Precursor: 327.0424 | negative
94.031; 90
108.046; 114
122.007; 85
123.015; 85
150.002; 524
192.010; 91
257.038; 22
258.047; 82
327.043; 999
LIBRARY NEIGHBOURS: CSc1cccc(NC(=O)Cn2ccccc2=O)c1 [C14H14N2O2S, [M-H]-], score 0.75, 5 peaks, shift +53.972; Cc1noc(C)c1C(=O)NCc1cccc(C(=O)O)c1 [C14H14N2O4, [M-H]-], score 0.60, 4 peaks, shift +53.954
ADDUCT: [M-H]-
FORMULA: C14H11F3N2O2S
SMILES: O=C(Cn1ccccc1=O)Nc1ccc(SC(F)(F)F)cc1
INSTRUMENT: Bruker timsTOF Pro 2
COLLISION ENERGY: 20/40/60 eV combined
CCS: 171.9
